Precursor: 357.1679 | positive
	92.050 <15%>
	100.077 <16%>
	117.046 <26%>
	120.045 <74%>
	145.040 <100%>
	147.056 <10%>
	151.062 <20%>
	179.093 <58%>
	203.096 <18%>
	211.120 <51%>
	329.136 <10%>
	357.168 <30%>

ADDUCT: [M+H]+
NEUTRAL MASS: 356.1597
FORMULA: C17H20N6O3
PRECURSOR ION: C17H21N6O3+
FRAGMENTS: 329.136 C15H17N6O3+; 211.120 C9H15N4O2+; 179.093 C8H11N4O+; 151.062 C6H7N4O+; 147.056 C8H7N2O+; 145.040 C8H5N2O+; 117.046 C7H5N2+; 100.077 C5H10NO+
NEUTRAL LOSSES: C2H4 (ethylene) to 329.136
SMILES: C1(OC)CC(c2n[nH]c(=O)n2CC)N(C(=O)c2ccc3cncn3c2)C1
INSTRUMENT: Bruker timsTOF Pro 2
COLLISION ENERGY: 40 eV
CCS: 180.8
